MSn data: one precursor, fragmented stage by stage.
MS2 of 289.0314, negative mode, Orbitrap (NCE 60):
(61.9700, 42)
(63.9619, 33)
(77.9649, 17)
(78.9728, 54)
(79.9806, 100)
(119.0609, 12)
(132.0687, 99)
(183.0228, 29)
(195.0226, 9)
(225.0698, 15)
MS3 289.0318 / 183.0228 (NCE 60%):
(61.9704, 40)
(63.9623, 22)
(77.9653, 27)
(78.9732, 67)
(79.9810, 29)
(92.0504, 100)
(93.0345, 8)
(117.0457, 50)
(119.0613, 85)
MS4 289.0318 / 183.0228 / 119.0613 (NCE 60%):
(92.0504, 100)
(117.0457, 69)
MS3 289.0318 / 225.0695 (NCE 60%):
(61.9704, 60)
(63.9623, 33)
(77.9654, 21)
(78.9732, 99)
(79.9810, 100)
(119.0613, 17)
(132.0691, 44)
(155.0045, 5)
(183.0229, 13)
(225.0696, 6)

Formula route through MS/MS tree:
C10H13N2O4S2-, minus C3H6O2S gives C7H7N2O2S-
C10H13N2O4S2-, minus O2S gives C10H13N2O2S-
Q: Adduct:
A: [M-H]-
Q: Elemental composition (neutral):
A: C10H14N2O4S2
Q: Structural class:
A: Benzene and substituted derivatives / Sulfanilides
Q: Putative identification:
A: sultiame
Q: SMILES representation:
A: O=S(N)(=O)c1ccc(N2CCCCS2(=O)=O)cc1
